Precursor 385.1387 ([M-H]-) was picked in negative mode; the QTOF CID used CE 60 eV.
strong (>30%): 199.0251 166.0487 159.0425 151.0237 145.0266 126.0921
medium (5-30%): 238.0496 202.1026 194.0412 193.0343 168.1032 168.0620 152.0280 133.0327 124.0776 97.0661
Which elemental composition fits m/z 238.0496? C12H7F3NO-. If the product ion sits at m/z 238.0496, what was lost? C6H13NO3. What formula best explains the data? C18H21F3N2O4. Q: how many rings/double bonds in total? 8. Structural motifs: carboxylic acid, amide, benzene ring, piperidine, trifluoromethyl. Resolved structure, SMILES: N(CC(=O)O)(Cc1ccc(C(F)(F)F)cc1)C(=O)C1CCN(C(C)=O)CC1.
